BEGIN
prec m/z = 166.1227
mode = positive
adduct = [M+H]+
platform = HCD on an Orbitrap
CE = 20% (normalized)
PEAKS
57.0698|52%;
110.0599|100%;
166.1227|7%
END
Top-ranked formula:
C10H15NO
Fragment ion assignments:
110.0599 C6H8NO+; 57.0698 C4H9+
Which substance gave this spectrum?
2-(2-methylpropoxy)aniline
Which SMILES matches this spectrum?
CC(C)COc1ccccc1N
